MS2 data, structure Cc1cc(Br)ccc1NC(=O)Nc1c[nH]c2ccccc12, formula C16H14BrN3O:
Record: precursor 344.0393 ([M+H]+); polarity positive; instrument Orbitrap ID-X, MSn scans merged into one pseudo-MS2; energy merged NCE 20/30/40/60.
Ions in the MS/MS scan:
51.0229;3,77.0385;5 [C6H5+],79.0541;21,89.0385;3 [C7H5+],90.0463;6 [C7H6+],95.0491;2,104.0494;3 [C7H6N+],106.0650;64 [C7H8N+],107.0728;11 [C7H9N+],116.0493;2 [C8H6N+],131.0603;2 [C8H7N2+],132.0682;2 [C8H8N2+],133.0758;100 [C8H9N2+],185.9913;17 [C7H9BrN+],344.0387;10 [C16H15BrN3O+]
